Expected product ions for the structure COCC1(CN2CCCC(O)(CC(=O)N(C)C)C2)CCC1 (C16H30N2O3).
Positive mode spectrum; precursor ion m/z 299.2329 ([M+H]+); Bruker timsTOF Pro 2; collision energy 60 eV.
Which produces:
152.108	9	C9H14NO+
124.113	3	C8H14N+
124.077	4	C7H10NO+
112.076	4	C6H10NO+
110.097	8	C7H12N+
109.089	3	C7H11N+
108.082	4	C7H10N+
96.082	100	C6H10N+
94.066	9	C6H8N+
82.065	6	C5H8N+
81.070	31	C6H9+
81.058	11	C5H7N+
80.050	14	C5H6N+
79.055	40	C6H7+
77.039	18	C6H5+
72.045	13	C3H6NO+
CCS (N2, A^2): 170.7
